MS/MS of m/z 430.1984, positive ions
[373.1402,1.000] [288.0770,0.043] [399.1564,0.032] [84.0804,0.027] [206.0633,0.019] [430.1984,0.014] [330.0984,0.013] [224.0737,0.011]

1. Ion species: [M+H]+
2. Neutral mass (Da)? 429.1913
3. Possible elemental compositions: C23H23N7O2 (-0.5 ppm), C16H29F2N3O8 (-2.7 ppm), C13H29F5N5O3P (-3.9 ppm), C18H31F3NO5P (+4.5 ppm); 63 CHNOPSFCl formulas within 5 ppm
4. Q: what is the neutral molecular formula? C23H23N7O2
5. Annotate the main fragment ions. 399.1564 C22H19N6O2+; 373.1402 C20H17N6O2+
6. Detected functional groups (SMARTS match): tertiary amine, aniline nitrogen, benzene ring, piperazine, pyrazole, pyrimidine
7. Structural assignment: CN1CCN(c2nc(Nc3ccc4c(c3)OCO4)c3cnn(-c4ccccc4)c3n2)CC1
8. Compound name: N-(2H-1,3-benzodioxol-5-yl)-6-(4-methylpiperazin-1-yl)-1-phenyl-1H-pyrazolo[3,4-d]pyrimidin-4-amine
9. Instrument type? Orbitrap ID-X
10. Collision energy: 45% (normalized)
